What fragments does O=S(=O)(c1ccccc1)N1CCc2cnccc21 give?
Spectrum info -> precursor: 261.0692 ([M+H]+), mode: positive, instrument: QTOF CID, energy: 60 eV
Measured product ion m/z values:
mz,intensity
92.0502,21
93.0579,54
119.0613,100
